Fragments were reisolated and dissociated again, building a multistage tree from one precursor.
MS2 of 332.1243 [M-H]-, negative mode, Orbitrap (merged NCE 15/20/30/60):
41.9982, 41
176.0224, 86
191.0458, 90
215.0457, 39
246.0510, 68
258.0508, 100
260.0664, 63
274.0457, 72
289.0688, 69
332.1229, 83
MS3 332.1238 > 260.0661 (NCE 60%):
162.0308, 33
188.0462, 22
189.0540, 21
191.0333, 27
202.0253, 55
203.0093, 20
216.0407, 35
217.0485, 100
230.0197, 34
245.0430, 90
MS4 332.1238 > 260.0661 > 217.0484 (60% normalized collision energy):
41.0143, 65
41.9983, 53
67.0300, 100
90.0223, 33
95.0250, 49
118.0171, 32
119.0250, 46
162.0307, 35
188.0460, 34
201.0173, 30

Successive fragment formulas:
C16H18N3O5- -(C4H8O)-> C12H10N3O4- -(C2H3O)-> C10H7N3O3-
Question: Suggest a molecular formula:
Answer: C16H19N3O5
Question: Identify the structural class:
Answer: Pyrimidines and pyrimidine derivatives
Question: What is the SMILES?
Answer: C1(OC)=Cc2c(nc3n(c2=O)C(C)C(=O)NC3(O)C(C)C)OC=C1
